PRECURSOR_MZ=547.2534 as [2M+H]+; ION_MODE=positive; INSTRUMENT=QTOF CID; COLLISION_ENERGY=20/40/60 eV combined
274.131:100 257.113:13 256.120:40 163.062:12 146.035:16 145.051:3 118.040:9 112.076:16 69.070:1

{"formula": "C13H15N5O2", "precursor_ion": "C26H31N10O4+", "groups": "amide; lactam; pyridine; imidazole", "smiles": "O=C(NC1CCC(=O)NC1C)c1ccc2nc[nH]c2n1"}
